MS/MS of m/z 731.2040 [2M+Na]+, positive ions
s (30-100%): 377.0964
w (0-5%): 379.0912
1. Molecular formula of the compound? C16H22N2O3S2
2. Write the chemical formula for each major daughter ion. 377.0964 C16H22N2NaO3S2+
3. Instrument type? Bruker timsTOF Pro 2
4. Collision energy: 20 eV
5. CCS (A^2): 260.7
